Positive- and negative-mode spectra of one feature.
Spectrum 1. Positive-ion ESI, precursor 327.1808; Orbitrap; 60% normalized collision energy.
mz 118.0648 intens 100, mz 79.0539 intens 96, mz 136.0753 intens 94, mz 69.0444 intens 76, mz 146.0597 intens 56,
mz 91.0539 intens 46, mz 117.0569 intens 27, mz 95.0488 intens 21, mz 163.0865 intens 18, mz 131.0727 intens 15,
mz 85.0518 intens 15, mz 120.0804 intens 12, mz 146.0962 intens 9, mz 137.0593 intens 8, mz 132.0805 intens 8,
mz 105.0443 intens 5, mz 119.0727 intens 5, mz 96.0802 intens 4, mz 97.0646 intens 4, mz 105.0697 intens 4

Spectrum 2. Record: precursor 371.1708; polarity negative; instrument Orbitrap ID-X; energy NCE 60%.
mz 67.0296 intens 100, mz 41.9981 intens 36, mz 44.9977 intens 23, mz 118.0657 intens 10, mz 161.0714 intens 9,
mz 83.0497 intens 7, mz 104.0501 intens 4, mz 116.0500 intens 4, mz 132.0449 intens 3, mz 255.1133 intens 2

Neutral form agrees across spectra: 326.1735 from 327.1808 as [M+H]+; 326.1726 from 371.1708 as [M+HCOO]-.
Formula:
C18H22N4O2
Assigned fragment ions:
from the [M+HCOO]- precursor, 161.0714 C9H9N2O-, 118.0657 C8H8N-, 83.0497 C5H7O-, 67.0296 C3H3N2-, 41.9981 CNO-
Proposed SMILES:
O=C(NC1CC(Cn2cccn2)CC1O)c1ccnc2c1CCC2
